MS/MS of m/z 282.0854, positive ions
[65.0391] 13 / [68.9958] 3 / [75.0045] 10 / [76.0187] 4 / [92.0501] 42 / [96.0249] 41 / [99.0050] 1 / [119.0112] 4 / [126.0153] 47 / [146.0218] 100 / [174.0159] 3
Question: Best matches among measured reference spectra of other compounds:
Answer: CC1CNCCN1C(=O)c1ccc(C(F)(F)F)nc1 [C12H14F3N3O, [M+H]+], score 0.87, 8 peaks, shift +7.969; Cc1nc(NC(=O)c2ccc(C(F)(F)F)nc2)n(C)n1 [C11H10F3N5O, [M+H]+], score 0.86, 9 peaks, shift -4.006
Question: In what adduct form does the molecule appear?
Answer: [M+H]+
Question: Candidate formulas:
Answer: C8H16FN5OS2 (+0.3 ppm), C15H14ClF2N (-0.6 ppm), C13H10F3N3O (+1.9 ppm), C8H11N9OS (-9.3 ppm), C13H16ClN3S (+9.9 ppm); 32 CHNOPSFCl formulas within 10 ppm
Question: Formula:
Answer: C13H10F3N3O
Question: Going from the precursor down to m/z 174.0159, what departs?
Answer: C6H8N2
Question: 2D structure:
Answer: O=C(NCc1ccccn1)c1ccc(C(F)(F)F)nc1
Question: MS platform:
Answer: Bruker timsTOF Pro 2
Question: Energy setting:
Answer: 60 eV
Question: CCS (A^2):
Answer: 162.6
